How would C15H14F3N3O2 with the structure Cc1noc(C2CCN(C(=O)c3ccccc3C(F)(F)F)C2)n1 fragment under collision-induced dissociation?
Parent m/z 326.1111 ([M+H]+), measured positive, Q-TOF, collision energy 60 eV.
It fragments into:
95.0301  0.058
125.0209  0.027
145.0266  1.000 C7H4F3+
173.0218  0.152 C8H4F3O+
